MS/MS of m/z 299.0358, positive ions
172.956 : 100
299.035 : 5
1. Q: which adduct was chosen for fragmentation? [M+H]+
2. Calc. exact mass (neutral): 298.0276
3. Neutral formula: C13H12Cl2N2O2
4. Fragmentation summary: 172.956 C7H3Cl2O+
5. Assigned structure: Cc1cc(CN(C)C(=O)c2ccc(Cl)cc2Cl)no1
6. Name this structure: 2,4-dichloro-N-methyl-N-[(5-methyl-1,2-oxazol-3-yl)methyl]benzamide
7. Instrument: Bruker timsTOF Pro 2
8. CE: 20 eV
9. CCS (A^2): 162.3
